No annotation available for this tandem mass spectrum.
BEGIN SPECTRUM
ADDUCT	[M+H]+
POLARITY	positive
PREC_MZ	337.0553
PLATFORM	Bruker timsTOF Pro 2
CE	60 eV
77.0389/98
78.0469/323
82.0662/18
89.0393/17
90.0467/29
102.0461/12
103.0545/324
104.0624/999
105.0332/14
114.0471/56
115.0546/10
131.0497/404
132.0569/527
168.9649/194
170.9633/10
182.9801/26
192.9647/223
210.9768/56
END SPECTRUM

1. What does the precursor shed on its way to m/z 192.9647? C6H12N2O2
2. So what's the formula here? C15H17BrN2O2
3. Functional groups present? amide, benzene ring, aryl bromide
4. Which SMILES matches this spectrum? CCc1nc(CNC(=O)c2cc(Br)ccc2CC)co1
